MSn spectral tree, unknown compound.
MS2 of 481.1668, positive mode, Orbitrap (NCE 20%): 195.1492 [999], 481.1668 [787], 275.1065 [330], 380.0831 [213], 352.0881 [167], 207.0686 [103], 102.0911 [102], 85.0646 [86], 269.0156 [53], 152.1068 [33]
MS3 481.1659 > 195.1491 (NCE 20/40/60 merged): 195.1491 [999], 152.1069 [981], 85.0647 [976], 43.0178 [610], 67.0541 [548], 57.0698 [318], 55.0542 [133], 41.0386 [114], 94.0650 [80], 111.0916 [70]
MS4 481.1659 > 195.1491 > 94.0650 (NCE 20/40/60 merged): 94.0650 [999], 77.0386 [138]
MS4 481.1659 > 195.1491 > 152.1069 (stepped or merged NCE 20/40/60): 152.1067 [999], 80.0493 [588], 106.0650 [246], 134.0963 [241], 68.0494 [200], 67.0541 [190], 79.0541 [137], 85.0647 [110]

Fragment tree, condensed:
C22H30ClN4O4S+ -(C11H11ClN2O3S)-> C11H19N2O+ -(C5H11NO)-> C6H8N+
C22H30ClN4O4S+ -(C11H11ClN2O3S)-> C11H19N2O+ -(C2H5N)-> C9H14NO+
What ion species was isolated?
[M+H]+
Formula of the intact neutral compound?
C22H29ClN4O4S
What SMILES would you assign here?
Cc1nn(-c2ccc(Cl)cc2)c(C)c1S(=O)(=O)N1CCC(C(=O)NCC2CCCO2)CC1
Compound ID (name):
1-{[1-(4-CHLOROPHENYL)-3,5-DIMETHYL-1H-PYRAZOL-4-YL]SULFONYL}-N-[(OXOLAN-2-YL)METHYL]PIPERIDINE-4-CARBOXAMIDE
